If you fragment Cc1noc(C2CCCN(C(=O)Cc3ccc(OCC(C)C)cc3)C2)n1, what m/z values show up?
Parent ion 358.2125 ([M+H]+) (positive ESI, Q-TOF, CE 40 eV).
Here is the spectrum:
**over 30%** 107.0497; 139.0869; 168.1136
**5 to 30%** 84.0813
**up to 5%** 77.0393; 82.0659; 112.0761; 125.0716; 163.1122
